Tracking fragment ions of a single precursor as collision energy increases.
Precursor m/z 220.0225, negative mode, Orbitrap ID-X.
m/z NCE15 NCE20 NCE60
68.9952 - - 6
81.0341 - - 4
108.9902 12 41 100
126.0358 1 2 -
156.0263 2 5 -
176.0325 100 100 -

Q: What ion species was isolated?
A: [M-H]-
Q: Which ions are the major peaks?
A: 176.0325 C7H5F3NO-
Q: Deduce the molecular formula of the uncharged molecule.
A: C8H6F3NO3
Q: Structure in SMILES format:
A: O=C(O)c1oc(C2CC2)nc1C(F)(F)F
